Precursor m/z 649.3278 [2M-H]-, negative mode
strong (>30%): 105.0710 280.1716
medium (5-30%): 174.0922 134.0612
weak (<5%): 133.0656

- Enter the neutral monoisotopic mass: 325.1678
- Formula: C20H23NO3
- What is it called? 2-(3-{[2-methyl-1-(2-methylphenyl)propan-2-yl]carbamoyl}phenyl)acetic acid
- Proposed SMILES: Cc1ccccc1CC(C)(C)NC(=O)c1cccc(CC(=O)O)c1
- Instrument: Bruker timsTOF Pro 2
- Energy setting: 60 eV
- Collision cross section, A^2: 252.8
